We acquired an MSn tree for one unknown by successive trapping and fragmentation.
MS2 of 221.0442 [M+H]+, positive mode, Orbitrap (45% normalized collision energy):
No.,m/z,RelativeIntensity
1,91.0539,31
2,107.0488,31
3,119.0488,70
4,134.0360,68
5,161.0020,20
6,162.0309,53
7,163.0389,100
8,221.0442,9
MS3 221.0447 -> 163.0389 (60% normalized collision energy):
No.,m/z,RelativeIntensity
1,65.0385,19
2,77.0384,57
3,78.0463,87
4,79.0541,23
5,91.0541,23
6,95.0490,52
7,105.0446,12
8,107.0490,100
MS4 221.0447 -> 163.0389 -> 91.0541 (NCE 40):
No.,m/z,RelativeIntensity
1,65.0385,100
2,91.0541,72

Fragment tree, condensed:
C11H9O5+ -(C2H2O2)-> C9H7O3+
Best-fit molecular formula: C11H8O5. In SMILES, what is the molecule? O=C(O)COc1ccc2ccc(=O)oc2c1.
